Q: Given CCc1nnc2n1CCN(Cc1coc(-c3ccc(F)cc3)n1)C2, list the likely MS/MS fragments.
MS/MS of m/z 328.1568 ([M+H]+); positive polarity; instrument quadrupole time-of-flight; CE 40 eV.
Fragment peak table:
>30% at m/z 121.045 / 152.106.
5-30% at m/z 124.088 / 137.083 [C6H9N4+] / 148.056 [C9H7FN+] / 151.098 [C7H11N4+] / 176.051 [C10H7FNO+].
<5% at m/z 101.039 / 125.095.
